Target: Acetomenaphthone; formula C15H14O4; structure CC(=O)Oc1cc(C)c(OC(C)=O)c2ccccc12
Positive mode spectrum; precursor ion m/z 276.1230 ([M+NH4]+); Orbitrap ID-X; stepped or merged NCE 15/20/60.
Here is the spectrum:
major [>30%]: 129.0696; 157.0645; 175.0753; 217.0856 | moderate [5-30%]: 128.0617; 131.0852; 147.0802; 160.0517; 276.1222 | minor [<5%]: 43.0178
